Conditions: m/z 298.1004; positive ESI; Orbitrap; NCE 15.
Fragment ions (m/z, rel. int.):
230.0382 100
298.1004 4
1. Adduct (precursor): [M+H]+
2. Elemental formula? C16H15N3OS
3. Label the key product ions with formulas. 230.0382 C11H8N3OS+
4. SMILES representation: c1ccccc1-c1nsc2c(=O)n(CC=C(C)C)cnc12
